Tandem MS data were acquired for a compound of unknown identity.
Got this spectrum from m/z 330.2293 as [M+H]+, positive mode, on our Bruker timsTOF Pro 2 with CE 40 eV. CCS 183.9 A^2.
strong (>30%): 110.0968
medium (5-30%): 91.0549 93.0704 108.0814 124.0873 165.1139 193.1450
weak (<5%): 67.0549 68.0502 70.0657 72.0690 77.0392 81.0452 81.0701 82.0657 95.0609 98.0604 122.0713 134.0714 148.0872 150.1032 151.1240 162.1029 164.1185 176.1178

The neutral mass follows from [M+H]+ as 330.2293 - 1.0073 = 329.2220 Da.
Entry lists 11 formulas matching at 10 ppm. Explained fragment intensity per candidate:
C18H27N5O +1.4 ppm, 100%
C15H28FN5O2 -2.1 ppm, 96%
C16H32N3O2P -3.6 ppm, 96%
C15H31N5OS -8.8 ppm, 96%
C18H32FNOS +9.6 ppm, 97%
The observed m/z 95.0609 matches C5H7N2+, which is contained in C18H27N5O and absent from C18H32FNOS.
best_formula=C18H27N5O ppm_error=+1.4 rdbe=8
The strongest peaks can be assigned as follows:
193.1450 C10H17N4+, loss of C8H11NO
165.1139 C8H13N4+, loss of C10H15NO
124.0873 C6H10N3+, loss of C12H18N2O
110.0968 C7H12N+, loss of C11H16N4O
93.0704 C7H9+, loss of C11H19N5O
Matched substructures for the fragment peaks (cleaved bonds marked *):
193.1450 *N1CCC(N(C)Cc2ncccn2)C1
124.0873 *N(C)Cc1ncccn1
110.0968 *C1CCC(C2CC2)N1
Taken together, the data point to 1-(5-cyclopropylpyrrolidine-2-carbonyl)-N-methyl-N-[(pyrimidin-2-yl)methyl]pyrrolidin-3-amine (C18H27N5O; CN(Cc1ncccn1)C1CCN(C(=O)C2CCC(C3CC3)N2)C1).
This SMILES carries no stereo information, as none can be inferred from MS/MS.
